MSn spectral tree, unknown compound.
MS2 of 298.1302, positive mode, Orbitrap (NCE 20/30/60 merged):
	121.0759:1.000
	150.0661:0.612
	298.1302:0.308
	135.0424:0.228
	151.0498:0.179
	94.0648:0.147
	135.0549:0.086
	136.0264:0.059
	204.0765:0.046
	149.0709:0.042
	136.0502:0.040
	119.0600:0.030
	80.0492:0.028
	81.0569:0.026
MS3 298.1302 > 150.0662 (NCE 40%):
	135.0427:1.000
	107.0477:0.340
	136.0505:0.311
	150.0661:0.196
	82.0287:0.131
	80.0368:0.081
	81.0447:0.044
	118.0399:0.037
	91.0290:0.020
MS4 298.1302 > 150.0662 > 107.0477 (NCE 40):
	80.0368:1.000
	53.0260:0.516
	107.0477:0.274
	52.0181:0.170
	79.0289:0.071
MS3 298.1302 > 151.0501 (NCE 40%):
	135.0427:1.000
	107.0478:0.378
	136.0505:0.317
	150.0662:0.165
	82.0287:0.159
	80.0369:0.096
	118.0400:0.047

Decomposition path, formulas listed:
C15H16N5O2+ -(C8H8N2O)-> C7H8N3O+ -(C2H3O)-> C5H5N3+
1. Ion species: [M+H]+
2. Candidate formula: C15H15N5O2
3. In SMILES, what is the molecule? C1CC(c2nc(-c3ccc(OC)nc3)no2)Cc2cn[nH]c21
